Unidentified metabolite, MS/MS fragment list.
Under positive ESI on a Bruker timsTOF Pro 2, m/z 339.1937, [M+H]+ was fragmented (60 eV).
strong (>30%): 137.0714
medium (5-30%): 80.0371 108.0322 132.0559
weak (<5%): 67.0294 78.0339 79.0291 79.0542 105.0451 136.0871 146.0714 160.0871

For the [M+H]+ case the neutral comes to 339.1937 - 1.0073 = 338.1864 Da.
formula_candidates=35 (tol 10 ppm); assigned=C18H22N6O; error=+2.7 ppm; rdbe=11
Which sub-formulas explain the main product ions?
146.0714 C8H8N3+, loss of C10H15N3O
137.0714 C7H9N2O+, loss of C11H14N4
136.0871 C7H10N3+, loss of C11H13N3O
132.0559 C7H6N3+, loss of C11H17N3O
80.0371 C4H4N2+, loss of C14H19N4O
Substructures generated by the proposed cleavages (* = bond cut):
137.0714 *C(=O)c1cc(CCC)n[nH]1
80.0371 *Cc1cc(*)[nH]n1
All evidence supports C18H22N6O with the connectivity CCCc1cc(C(=O)N2CCCN(c3ncccc3C#N)CC2)[nH]n1.
